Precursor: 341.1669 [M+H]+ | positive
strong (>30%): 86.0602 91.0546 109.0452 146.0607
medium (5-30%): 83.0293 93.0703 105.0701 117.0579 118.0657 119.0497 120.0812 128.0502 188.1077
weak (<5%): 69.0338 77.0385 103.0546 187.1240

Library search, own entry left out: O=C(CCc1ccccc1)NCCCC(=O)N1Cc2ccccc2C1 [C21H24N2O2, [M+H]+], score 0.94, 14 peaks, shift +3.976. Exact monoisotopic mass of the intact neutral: 340.1587. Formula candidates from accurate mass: C20H21FN2O2 (+2.7 ppm), C12H20N8O4 (-3.3 ppm), C18H29O2PS (-8.7 ppm); 46 CHNOPSFCl formulas within 10 ppm. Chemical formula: C20H21FN2O2. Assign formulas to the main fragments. 120.0812 C8H10N+, 119.0497 C8H7O+, 118.0657 C8H8N+, 117.0579 C8H7N+, 109.0452 C7H6F+, 93.0703 C7H9+, 91.0546 C7H7+, 86.0602 C4H8NO+. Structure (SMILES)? N(CCCC(=O)N1Cc2ccccc2C1)C(=O)Cc1cccc(F)c1. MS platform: Bruker timsTOF Pro 2. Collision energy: 60 eV. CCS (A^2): 186.4.
